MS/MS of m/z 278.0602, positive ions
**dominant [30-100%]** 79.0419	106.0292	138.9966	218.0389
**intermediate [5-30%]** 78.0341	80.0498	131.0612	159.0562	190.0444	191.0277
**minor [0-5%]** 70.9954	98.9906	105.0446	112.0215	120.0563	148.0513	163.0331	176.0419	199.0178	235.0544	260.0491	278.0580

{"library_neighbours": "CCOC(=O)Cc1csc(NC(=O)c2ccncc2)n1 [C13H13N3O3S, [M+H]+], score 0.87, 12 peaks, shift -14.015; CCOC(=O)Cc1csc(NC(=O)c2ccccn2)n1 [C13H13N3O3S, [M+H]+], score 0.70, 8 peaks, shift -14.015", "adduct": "[M+H]+", "formula": "C12H11N3O3S", "groups": "ester, amide, methoxy, pyridine, thiazole", "name": "methyl 2-[2-(pyridine-4-amido)-1,3-thiazol-4-yl]acetate", "smiles": "n1c(CC(=O)OC)csc1NC(=O)c1ccncc1", "instrument": "Bruker timsTOF Pro 2", "collision_energy": "40 eV", "ccs": "166.3"}
